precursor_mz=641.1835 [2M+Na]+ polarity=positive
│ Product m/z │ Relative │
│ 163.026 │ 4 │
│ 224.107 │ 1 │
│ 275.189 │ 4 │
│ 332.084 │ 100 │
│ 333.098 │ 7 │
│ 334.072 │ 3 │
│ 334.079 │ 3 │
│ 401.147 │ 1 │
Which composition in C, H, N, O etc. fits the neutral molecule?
C14H19N3OS2
Ion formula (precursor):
C28H38N6NaO2S4+
Degrees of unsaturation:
7
Instrument:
Bruker timsTOF Pro 2
Energy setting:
40 eV
Collision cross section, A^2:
240.5
